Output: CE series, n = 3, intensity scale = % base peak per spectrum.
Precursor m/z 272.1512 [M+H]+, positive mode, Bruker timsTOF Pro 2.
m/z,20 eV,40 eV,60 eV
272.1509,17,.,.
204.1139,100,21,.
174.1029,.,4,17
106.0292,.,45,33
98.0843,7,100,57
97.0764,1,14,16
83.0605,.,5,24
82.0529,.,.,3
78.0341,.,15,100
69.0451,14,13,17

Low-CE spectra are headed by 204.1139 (C11H14N3O+); high-CE spectra are headed by 78.0341 (C5H4N+).
{"fragments": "204.1139 C11H14N3O+, 174.1029 C10H12N3+, 106.0292 C6H4NO+, 98.0843 C5H10N2+, 97.0764 C5H9N2+, 83.0605 C4H7N2+, 78.0341 C5H4N+, 69.0451 C3H5N2+", "formula": "C14H17N5O", "smiles": "CN1CCN(C(=O)c2ccncc2)CC1c1ncc[nH]1"}
